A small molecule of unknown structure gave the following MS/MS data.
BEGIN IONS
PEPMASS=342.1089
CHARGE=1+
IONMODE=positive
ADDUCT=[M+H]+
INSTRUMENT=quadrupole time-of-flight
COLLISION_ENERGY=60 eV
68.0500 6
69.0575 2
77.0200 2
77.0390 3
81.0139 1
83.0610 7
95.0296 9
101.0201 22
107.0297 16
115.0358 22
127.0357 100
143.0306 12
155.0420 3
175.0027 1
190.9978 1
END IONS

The [M+H]+ assignment implies a neutral mass of 342.1089 - 1.0073 = 341.1016 Da.
Mass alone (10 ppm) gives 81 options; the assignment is C15H17F2N3O2S, error +2.0 ppm, RDBE 8.
How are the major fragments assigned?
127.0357 C7H5F2+, loss of C8H13N3O2S
115.0358 C6H5F2+, loss of C9H13N3O2S
107.0297 C7H4F+, loss of C8H14FN3O2S
95.0296 C6H4F+, loss of C9H14FN3O2S
83.0610 C4H7N2+, loss of C11H11F2NO2S
77.0390 C6H5+, loss of C9H13F2N3O2S; phenyl
68.0500 C4H6N+, loss of C11H12F2N2O2S
Putative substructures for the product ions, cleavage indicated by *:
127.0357 *c1cc(F)c(C)cc1F
115.0358 *c1cc(F)c(*)cc1F
83.0610 *n1cc(C)cn1
68.0500 *C1CCN(*)C1
In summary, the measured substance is Cc1cnn(C2CCN(S(=O)(=O)c3cc(F)c(C)cc3F)C2)c1, of composition C15H17F2N3O2S.
